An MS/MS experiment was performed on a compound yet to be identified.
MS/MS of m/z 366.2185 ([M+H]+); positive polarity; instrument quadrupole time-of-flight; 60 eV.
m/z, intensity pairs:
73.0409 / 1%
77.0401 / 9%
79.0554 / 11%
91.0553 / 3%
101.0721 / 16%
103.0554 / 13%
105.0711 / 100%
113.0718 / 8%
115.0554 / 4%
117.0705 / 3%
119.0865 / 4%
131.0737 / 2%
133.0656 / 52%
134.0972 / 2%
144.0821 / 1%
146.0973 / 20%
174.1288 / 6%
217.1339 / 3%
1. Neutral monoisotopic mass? 365.2103
2. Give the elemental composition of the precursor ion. C22H28N3O2+
3. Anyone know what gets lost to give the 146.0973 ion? C12H16N2O2
4. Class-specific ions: 77.0401 = phenyl
5. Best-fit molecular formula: C22H27N3O2
6. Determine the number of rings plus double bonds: 11
7. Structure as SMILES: c1ccc2c(c1)OCCC2NC(=O)NCCCN1CCc2ccccc2C1
